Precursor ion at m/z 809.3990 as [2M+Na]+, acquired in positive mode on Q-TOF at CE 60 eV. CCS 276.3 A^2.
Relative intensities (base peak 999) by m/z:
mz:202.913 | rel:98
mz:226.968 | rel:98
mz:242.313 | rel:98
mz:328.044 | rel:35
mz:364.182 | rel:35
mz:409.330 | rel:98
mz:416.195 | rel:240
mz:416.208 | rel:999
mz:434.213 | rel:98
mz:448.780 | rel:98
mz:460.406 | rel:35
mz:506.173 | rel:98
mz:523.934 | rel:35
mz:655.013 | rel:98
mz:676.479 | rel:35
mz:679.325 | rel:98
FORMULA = C23H27N3O3
